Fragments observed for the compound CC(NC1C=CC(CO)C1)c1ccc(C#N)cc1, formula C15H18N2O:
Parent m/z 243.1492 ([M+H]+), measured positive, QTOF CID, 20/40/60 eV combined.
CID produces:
mz <- c(77.040, 79.055, 97.066, 103.055, 104.051, 130.066, 132.069, 147.092, 243.150)
intensity <- c(73, 100, 9, 10, 13, 32, 5, 54, 3)
